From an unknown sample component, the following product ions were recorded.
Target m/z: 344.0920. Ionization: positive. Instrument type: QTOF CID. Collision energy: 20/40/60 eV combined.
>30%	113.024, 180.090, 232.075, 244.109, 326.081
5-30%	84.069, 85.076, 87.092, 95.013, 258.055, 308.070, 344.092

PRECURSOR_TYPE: [M+H]+. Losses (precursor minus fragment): H2O (water) to 326.081. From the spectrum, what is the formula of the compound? C13H17N3O6S. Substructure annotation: carboxylic acid; amide; sulfonamide; piperazine. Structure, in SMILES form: C1CC1(C(=O)O)C(=O)N1CCN(S(=O)(=O)Cc2ccon2)CC1.
